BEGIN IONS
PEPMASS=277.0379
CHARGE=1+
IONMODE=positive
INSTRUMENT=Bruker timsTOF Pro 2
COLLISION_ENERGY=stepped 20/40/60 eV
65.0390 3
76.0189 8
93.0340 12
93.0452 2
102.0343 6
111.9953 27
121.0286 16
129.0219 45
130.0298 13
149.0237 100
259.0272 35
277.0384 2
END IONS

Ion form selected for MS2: [M+H]+. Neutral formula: C13H9ClN2O3. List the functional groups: carboxylic acid, amide, benzene ring, pyridine, aryl chloride. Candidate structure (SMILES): O=C(O)c1ccccc1C(=O)Nc1ccc(Cl)cn1. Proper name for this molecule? 2-[(5-chloropyridin-2-yl)carbamoyl]benzoic acid.
